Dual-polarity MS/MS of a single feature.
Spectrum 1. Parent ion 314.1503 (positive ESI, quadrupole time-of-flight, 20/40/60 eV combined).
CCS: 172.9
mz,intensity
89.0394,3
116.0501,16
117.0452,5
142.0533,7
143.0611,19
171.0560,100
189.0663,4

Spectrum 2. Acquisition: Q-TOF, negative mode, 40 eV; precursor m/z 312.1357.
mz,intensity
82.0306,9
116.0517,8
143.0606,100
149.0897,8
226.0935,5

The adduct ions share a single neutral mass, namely 313.1430 from 314.1503 as [M+H]+, 313.1430 from 312.1357 as [M-H]-.
formula: C17H19N3O3
fragments: from the [M+H]+ precursor, 171.0560 C10H7N2O+, 143.0611 C9H7N2+, 142.0533 C9H6N2+, 89.0394 C7H5+
smiles: CC(CN(C(=O)c1ccc(-n2cccn2)cc1)C1CC1)C(=O)O
name: 3-{N-cyclopropyl-1-[4-(1H-pyrazol-1-yl)phenyl]formamido}-2-methylpropanoic acid
